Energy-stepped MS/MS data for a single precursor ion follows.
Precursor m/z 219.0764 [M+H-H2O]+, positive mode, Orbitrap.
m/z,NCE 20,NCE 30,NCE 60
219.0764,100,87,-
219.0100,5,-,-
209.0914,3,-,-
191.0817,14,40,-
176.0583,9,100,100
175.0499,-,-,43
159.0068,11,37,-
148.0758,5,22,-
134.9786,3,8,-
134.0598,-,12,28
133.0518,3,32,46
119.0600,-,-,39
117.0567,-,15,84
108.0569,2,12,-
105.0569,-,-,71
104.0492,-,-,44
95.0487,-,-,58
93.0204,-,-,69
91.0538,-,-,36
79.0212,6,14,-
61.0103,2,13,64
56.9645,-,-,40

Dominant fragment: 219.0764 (C11H11N2O3+) at low energy, 176.0583 (C9H8N2O2+) at high energy.
fragments	191.0817 C10H11N2O2+; 176.0583 C9H8N2O2+; 175.0499 C9H7N2O2+; 148.0758 C9H10NO+; 134.0598 C8H8NO+; 133.0518 C8H7NO+; 119.0600 C7H7N2+; 117.0567 C8H7N+
formula	C11H12N2O4
smiles	c1cc(C(=O)O)cc(N2CCNC2=O)c1OC
